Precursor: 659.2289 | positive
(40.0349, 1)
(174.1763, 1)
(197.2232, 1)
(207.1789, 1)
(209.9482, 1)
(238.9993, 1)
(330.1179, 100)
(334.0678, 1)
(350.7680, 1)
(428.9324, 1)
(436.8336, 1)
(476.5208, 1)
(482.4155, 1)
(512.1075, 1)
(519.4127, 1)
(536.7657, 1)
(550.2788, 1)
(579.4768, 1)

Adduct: [2M+H]+
Neutral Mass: 329.1100
Formula: C13H14F3N5O2
Precursor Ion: C26H29F6N10O4+
Instrument: Bruker timsTOF Pro 2
Collision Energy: 20 eV
Ccs: 235.1
